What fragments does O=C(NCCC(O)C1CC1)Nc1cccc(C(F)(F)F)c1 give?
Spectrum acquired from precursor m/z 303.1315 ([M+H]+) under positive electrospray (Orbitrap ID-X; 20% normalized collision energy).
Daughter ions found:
**s (>30%)** 98.096,285.121
**m (5-30%)** 56.049,81.070,217.058
**w (<5%)** 114.016,139.055,205.058,225.010,234.083,235.069
